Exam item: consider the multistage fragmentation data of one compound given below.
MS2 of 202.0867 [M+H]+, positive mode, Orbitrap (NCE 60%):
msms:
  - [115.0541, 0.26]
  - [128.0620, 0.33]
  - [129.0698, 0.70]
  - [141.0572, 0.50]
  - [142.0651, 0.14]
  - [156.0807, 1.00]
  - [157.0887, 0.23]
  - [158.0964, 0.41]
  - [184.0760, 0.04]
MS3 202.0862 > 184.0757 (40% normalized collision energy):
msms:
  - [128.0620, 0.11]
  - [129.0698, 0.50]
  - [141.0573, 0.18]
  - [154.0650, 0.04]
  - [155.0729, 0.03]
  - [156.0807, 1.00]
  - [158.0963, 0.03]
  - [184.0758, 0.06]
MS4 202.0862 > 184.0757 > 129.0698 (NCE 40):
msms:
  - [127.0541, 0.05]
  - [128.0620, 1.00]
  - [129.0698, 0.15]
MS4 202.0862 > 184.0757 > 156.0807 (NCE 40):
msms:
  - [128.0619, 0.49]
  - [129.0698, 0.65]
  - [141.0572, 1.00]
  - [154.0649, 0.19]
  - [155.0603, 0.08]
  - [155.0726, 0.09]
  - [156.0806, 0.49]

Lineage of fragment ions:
C12H12NO2+ -(H2O)-> C12H10NO+ -(C2HNO)-> C10H9+
C12H12NO2+ -(H2O)-> C12H10NO+ -(CO)-> C11H10N+
FORMULA	C12H11NO2
SMILES	Cc1ccc2cc(C(=O)O)c(C)nc2c1
